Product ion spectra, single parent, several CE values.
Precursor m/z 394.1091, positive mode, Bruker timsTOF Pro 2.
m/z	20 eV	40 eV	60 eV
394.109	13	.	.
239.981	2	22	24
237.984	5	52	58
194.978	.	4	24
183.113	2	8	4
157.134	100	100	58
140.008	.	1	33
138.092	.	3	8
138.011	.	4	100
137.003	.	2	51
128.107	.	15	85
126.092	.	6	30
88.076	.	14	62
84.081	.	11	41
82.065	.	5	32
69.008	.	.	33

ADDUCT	[M+H]+
FORMULA	C17H20ClN5O2S
SMILES	CN1CCOC2CCN(C(=O)Nc3nnc(-c4cccc(Cl)c4)s3)CC21
